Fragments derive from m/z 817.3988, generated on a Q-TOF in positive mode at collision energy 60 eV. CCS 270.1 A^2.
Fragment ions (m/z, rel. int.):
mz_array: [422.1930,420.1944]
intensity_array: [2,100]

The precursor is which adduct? [2M+Na]+
Which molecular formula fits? C19H31N3O4S
